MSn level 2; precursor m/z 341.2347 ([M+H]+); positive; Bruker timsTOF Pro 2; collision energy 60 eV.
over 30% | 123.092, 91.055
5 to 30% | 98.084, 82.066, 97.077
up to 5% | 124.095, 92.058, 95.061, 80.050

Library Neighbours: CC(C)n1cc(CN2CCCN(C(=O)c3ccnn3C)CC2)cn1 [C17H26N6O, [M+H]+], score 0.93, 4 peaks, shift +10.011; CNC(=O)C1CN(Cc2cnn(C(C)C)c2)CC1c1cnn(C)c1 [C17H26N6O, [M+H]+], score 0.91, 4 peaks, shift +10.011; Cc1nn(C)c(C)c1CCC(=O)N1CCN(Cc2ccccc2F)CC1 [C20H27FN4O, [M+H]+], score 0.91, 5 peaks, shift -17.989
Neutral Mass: 340.2263
Candidate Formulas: C10H29FN10S (-2.1 ppm), C20H28N4O (+3.3 ppm), C15H34FN2O3P (-5.0 ppm), C17H34F2O2S (+7.8 ppm), C14H33FN4O2S (-10.0 ppm); 20 CHNOPSFCl formulas within 10 ppm
Formula: C20H28N4O
Diagnostic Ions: 91.055 = benzyl/tropylium
Smiles: Cc1cc(C)n(C(C)C(=O)N2CCCN(Cc3ccccc3)CC2)n1
